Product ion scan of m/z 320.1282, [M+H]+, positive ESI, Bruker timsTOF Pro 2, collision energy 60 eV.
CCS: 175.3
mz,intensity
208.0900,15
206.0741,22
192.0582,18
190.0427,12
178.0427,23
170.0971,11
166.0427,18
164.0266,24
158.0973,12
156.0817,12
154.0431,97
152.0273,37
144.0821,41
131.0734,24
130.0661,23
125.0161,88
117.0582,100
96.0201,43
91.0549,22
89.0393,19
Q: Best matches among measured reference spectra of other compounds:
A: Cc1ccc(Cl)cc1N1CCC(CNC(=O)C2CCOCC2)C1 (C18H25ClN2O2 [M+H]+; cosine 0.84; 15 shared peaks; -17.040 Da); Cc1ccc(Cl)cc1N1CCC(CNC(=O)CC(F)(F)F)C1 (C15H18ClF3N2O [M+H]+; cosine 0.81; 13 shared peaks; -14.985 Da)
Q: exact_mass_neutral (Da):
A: 319.1200
Q: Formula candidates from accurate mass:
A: C13H23ClN3O2P (-2.2 ppm), C15H18ClN5O (+2.9 ppm), C14H18N5O2P (+3.5 ppm), C11H23ClFNO6 (+3.5 ppm), C11H22N5O2PS (-7.1 ppm); 48 CHNOPSFCl formulas within 10 ppm
Q: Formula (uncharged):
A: C15H18ClN5O
Q: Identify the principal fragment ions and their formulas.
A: 164.0266 C9H7ClN+, 154.0431 C8H9ClN+, 152.0273 C8H7ClN+, 144.0821 C10H10N+, 131.0734 C9H9N+, 125.0161 C7H6Cl+, 117.0582 C8H7N+, 96.0201 C3H2N3O+
Q: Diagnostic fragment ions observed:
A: 125.0161 = chlorobenzyl
Q: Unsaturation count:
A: 9
Q: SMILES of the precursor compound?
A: Cc1ccc(Cl)cc1N1CCC(CNC(=O)c2c[nH]nn2)C1
